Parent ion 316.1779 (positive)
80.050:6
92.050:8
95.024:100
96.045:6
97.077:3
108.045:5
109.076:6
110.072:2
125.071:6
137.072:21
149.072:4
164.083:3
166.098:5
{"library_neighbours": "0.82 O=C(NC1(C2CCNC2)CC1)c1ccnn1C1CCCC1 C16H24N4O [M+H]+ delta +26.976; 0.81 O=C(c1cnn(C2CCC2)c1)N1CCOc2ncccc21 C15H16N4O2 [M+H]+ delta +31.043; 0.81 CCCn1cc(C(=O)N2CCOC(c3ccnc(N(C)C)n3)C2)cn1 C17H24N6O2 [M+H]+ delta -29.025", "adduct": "[M+H]+", "neutral_mass": "315.1695", "candidate_formulas": "C16H21N5O2 (+3.5 ppm), C12H26FNO7 (+4.1 ppm), C21H21N3 (-9.3 ppm); 23 CHNOPSFCl formulas within 10 ppm", "formula": "C16H21N5O2", "fragments": "137.072 C7H9N2O+; 125.071 C6H9N2O+; 109.076 C6H9N2+; 95.024 C4H3N2O+; 92.050 C6H6N+", "smiles": "Cn1cnc2c(c1=O)CCN(C(=O)c1cnn(C(C)(C)C)c1)C2", "name": "7-(1-tert-butyl-1H-pyrazole-4-carbonyl)-3-methyl-3H,4H,5H,6H,7H,8H-pyrido[3,4-d]pyrimidin-4-one", "instrument": "Bruker timsTOF Pro 2", "collision_energy": "60 eV", "ccs": "181.0"}
